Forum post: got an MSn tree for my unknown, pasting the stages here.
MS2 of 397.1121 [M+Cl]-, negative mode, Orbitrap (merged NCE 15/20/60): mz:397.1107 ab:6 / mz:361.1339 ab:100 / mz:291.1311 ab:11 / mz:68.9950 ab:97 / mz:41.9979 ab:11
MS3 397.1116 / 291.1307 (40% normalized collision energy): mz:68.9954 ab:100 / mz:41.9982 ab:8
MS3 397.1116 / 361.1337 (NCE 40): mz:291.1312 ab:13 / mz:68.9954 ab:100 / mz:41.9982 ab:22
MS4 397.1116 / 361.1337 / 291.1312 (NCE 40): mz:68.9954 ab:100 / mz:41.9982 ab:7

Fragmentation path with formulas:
C14H20ClF6N2O2-, minus C3H3ClO2 gives C11H17F6N2-
C14H20ClF6N2O2-, minus ClH gives C14H19F6N2O2-, minus C3H2O2 gives C11H17F6N2-
Q: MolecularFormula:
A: C14H20F6N2O2
Q: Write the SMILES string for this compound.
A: CC1(C)CC(NC(=O)C(F)(F)F)CC(C)(CNC(=O)C(F)(F)F)C1
